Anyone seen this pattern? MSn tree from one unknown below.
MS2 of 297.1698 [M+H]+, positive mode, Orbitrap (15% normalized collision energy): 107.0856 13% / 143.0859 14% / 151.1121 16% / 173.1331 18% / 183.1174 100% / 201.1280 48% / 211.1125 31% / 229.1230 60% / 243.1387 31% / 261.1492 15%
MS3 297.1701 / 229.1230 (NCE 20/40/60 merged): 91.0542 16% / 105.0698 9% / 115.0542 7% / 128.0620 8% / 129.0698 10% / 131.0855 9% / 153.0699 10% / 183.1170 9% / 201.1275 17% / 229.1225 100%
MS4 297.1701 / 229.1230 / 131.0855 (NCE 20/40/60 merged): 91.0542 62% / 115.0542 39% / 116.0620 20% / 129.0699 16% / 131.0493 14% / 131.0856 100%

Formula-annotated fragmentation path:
C16H25O5+, minus CH8O3 gives C15H17O2+, minus C5H6O2 gives C10H11+
Question: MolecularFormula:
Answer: C16H24O5
Question: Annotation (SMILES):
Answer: C1(O)CC(C)(C=C)C(C(=C)CO)C(O)C1C(=C)C(=O)OC
Question: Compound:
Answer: METHYL 2-[4-ETHENYL-2,6-DIHYDROXY-3-(3-HYDROXYPROP-1-EN-2-YL)-4-METHYLCYCLOHEXYL]PROP-2-ENOATE
Question: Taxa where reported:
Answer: Centaurea aspera
